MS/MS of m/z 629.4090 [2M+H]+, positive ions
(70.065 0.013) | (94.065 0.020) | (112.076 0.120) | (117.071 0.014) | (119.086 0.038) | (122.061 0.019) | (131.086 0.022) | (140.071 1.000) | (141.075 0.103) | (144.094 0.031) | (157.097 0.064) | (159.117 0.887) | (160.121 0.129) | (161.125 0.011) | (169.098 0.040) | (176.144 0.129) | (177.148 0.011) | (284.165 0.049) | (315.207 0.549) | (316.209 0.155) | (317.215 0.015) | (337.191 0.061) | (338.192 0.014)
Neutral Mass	314.1994
Formula	C19H26N2O2
Precursor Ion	C38H53N4O4+
Smiles	C1CC(c2ccc(C)c(C)c2)N(C(=O)C2CCN(C)C(=O)C2)C1
Name	4-[2-(3,4-dimethylphenyl)pyrrolidine-1-carbonyl]-1-methylpiperidin-2-one
Instrument	Bruker timsTOF Pro 2
Collision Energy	60 eV
Ccs	247.2
